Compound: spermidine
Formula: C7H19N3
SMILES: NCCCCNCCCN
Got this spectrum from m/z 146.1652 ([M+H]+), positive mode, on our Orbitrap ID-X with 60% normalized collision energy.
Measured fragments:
**major [above 30% of base peak]** 72.081 [C4H10N+]	84.081 [C5H10N+]
**moderate [5-30%]** 55.054 [C4H7+]	58.065 [C3H8N+]
**minor [below 5%]** 42.034 [C2H4N+]	112.112 [C7H14N+]
